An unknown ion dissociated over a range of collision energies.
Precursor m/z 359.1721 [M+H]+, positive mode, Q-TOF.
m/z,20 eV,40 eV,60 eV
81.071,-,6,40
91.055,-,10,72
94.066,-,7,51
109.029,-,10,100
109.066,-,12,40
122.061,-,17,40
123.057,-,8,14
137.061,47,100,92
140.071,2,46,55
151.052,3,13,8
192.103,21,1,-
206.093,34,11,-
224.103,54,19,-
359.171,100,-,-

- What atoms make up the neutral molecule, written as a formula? C18H22N4O4
- Which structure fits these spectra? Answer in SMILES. Cc1noc(C2CC(=O)N(C3CN(C(=O)c4occc4C(C)C)C3)C2)n1
